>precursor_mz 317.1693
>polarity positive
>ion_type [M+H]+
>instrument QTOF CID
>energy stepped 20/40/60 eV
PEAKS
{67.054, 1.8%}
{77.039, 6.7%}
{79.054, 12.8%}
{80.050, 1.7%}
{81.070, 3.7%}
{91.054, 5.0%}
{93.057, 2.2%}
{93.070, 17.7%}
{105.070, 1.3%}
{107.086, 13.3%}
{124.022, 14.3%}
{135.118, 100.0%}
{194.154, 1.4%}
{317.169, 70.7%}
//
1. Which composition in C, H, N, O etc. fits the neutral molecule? C18H24N2OS
2. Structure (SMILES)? c1ccc(CSCC(=O)NC23CC4CC(CC(C4)C2)C3)cn1
